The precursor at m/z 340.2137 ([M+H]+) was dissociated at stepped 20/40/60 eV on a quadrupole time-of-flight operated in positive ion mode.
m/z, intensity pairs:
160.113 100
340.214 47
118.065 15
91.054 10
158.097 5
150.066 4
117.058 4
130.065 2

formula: C19H25N5O
smiles: CN(Cc1ccccc1N1CCCC1)C(=O)C1CCc2nncn2C1
